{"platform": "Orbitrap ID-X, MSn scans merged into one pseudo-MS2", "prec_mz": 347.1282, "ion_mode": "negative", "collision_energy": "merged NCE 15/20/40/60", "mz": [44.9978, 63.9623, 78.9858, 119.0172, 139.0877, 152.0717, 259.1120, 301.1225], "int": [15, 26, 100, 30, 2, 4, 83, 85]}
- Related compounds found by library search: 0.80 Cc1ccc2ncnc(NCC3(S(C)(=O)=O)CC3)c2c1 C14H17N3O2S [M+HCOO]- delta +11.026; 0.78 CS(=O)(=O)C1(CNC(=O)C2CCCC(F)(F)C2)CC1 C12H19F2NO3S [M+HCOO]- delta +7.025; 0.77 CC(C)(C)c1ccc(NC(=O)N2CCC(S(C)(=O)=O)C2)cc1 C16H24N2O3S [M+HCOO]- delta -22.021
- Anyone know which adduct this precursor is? [M+HCOO]-
- What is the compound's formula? C13H22N2O4S
- Annotate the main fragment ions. 301.1225 C13H21N2O4S-; 259.1120 C11H19N2O3S-; 119.0172 C4H7O2S-; 78.9858 CH3O2S-; 63.9623 O2S-
- Identify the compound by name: 1-acetyl-N-[(1-methanesulfonylcyclopropyl)methyl]piperidine-2-carboxamide
- Assigned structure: CC(=O)N1CCCCC1C(=O)NCC1(S(C)(=O)=O)CC1
